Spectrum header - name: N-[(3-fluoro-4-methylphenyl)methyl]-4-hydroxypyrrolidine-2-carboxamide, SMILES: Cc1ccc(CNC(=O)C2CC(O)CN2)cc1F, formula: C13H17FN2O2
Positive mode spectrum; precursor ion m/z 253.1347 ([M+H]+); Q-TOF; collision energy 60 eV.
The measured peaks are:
peaks = [(123.061, 100, "C8H8F+"), (86.060, 80, "C4H8NO+"), (77.039, 79, "C6H5+"), (103.055, 62), (68.050, 43, "C4H6N+"), (102.047, 13, "C8H6+"), (95.030, 9, "C6H4F+"), (101.040, 9), (97.045, 9, "C6H6F+"), (121.045, 6, "C8H6F+"), (75.023, 4, "C6H3+"), (96.038, 3, "C6H5F+"), (122.052, 3, "C8H7F+"), (74.015, 3, "C6H2+"), (83.029, 3)]
